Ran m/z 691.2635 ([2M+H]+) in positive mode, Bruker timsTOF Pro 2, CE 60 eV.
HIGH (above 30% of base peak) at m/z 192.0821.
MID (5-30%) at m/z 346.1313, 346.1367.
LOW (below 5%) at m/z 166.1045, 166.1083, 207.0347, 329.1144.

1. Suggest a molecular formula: C18H17F2N3O2
2. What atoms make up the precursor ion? C36H35F4N6O4+
3. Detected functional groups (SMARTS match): amide; aniline nitrogen; benzene ring; pyrrolidine; aryl fluoride
4. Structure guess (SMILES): c1c(NC(=O)c2ccc(N3CCCC3)c(F)c2)ccc(C(N)=O)c1F
5. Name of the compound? N-(4-carbamoyl-3-fluorophenyl)-3-fluoro-4-(pyrrolidin-1-yl)benzamide
